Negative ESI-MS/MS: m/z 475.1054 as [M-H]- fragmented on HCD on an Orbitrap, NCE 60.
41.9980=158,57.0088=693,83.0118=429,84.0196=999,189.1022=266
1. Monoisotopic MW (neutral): 476.1130
2. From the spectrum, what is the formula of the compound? C21H22Cl2N6O3
3. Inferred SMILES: CCN(CC)c1ccc(C=NNC(=O)c2nonc2N)c(OCc2ccc(Cl)cc2Cl)c1
4. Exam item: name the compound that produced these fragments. 4-amino-N'-[2-[(2,4-dichlorobenzyl)oxy]-4-(diethylamino)benzylidene]-1,2,5-oxadiazole-3-carbohydrazide
